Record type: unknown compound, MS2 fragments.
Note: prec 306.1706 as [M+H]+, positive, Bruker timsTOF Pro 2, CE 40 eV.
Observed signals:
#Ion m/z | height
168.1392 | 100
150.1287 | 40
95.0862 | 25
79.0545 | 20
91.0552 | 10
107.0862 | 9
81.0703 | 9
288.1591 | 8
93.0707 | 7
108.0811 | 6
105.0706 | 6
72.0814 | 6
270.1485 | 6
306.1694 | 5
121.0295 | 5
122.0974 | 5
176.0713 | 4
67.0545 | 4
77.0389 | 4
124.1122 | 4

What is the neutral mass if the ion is [M+H]+? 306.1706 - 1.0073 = 305.1633 Da.
A 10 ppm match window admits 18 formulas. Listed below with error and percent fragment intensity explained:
C10H23N7O2S -0.2 ppm, 98%
C17H23NO4 +2.0 ppm, 98%
C11H24N5O3P +5.4 ppm, 97%
Candidate C17H23NO4 preferred (+2.0 ppm, RDBE 7); candidates such as C10H23N7O2S achieve the same coverage only with more heteroatom kinds.
Which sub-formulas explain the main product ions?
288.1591 C17H22NO3+, loss of water (H2O)
168.1392 C10H18NO+, loss of C7H6O3
150.1287 C10H16N+, loss of C7H8O4
107.0862 C8H11+, loss of C9H13NO4
95.0862 C7H11+, loss of C10H13NO4
93.0707 C7H9+, loss of C10H15NO4
91.0552 C7H7+, loss of C10H17NO4
81.0703 C6H9+, loss of C11H15NO4
79.0545 C6H7+, loss of C11H17NO4
Fragment-to-structure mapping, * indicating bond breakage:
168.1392 *CCN1CC2CCC(O)CC2C1
150.1287 *CCN1CC2CCC(*)CC2C1
79.0545 *c1ccccc1*
Our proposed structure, O=C(O)c1ccccc1OCCN1CC2CCC(O)CC2C1, matches the formula C17H23NO4.
